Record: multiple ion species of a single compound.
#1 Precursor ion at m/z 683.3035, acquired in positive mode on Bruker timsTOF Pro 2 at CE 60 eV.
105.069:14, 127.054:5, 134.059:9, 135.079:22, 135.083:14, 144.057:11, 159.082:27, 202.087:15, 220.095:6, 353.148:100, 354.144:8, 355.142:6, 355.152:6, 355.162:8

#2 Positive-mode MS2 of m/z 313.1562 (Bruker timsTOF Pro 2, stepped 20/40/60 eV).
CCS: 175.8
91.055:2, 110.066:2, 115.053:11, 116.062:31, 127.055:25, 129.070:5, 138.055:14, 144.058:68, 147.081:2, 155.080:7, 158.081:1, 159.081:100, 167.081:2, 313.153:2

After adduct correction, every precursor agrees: 330.1571 from 683.3035 as [2M+Na]+, 330.1595 from 313.1562 as [M+H-H2O]+.
Q: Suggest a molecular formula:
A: C18H22N2O4
Q: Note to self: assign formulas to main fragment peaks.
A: from the [2M+Na]+ precursor, 353.148 C18H22N2NaO4+, 202.087 C12H12NO2+, 159.082 C11H11O+, 134.059 C8H8NO+, 105.069 C8H9+
Q: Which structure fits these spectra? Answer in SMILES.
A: c1(OC)cccc(C2CC(O)CN2C(=O)c2cc(C(C)C)on2)c1
